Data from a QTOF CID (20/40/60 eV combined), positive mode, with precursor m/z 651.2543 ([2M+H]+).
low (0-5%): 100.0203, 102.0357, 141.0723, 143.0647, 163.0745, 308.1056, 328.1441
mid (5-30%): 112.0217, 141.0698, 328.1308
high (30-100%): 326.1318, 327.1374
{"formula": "C18H19N3OS", "name": "3-methyl-3-[(2-methyl-1,3-thiazol-5-yl)methyl]-1-[(naphthalen-2-yl)methyl]urea", "smiles": "C(NC(=O)N(C)Cc1cnc(C)s1)c1ccc2ccccc2c1"}
